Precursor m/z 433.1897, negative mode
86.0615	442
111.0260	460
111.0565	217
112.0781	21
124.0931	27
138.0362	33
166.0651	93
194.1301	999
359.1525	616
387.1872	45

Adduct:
[M+HCOO]-
Candidate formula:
C20H25FN4O3
What's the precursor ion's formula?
C21H26FN4O5-
Losses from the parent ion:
CH2O2 (formic acid from the adduct) to 387.1872
Functional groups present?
urea, benzene ring, piperidine, aryl fluoride
Structure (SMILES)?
CC(C)c1nc(C2CCN(C(=O)NC3CCOc4ccc(F)cc43)CC2)no1
Which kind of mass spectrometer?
Bruker timsTOF Pro 2
Which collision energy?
40 eV
CCS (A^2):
211.8
